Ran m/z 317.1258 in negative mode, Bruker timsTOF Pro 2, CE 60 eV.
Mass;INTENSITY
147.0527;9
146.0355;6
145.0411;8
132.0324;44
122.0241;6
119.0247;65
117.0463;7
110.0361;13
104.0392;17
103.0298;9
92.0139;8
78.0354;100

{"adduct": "[M-H]-", "candidate_formulas": "C15H18N4O4 (+0.9 ppm), C12H22ClF3N2O2 (+2.8 ppm), C15H18F4N2O (-7.7 ppm); 45 CHNOPSFCl formulas within 10 ppm", "formula": "C15H18N4O4", "precursor_ion": "C15H17N4O4-", "fragments": "119.0247 C6H3N2O-, 110.0361 C4H4N3O-, 104.0392 C6H4N2-, 103.0298 C6H3N2-, 78.0354 C5H4N-", "groups": "carboxylic acid, amide, pyridine", "smiles": "CC(NC(=O)c1ccnc(C(=O)O)c1)c1nc(C(C)(C)C)no1"}
